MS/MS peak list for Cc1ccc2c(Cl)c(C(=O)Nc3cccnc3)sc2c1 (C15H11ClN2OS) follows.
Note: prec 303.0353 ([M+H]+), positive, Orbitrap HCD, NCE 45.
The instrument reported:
[
208.982/100
121.039/93
96.044/68
303.036/30
267.059/11
180.987/3
62.018/2
]
